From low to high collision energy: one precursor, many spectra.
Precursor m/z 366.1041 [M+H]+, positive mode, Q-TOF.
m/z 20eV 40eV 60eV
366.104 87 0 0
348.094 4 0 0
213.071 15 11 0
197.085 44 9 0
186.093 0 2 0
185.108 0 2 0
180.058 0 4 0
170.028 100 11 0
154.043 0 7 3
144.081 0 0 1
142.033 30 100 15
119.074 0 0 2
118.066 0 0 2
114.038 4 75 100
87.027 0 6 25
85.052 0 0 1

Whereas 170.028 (C7H8NO2S+) is the most intense fragment under gentle conditions, 114.038 (C5H8NS+) prevails under harsh ones.
{"fragments": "197.085 C10H14ClN2+, 170.028 C7H8NO2S+, 142.033 C6H8NOS+, 114.038 C5H8NS+", "formula": "C17H20ClN3O2S", "smiles": "c1(C)c(C)sc(=O)n1CC(=O)N1CCNCC1c1ccccc1Cl"}
